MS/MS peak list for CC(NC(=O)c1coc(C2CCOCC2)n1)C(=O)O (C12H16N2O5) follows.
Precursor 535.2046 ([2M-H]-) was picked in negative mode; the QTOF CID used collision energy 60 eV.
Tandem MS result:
109.004:9 128.072:8 152.072:100 194.070:10 195.078:23 267.099:70
Ion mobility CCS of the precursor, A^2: 225.7
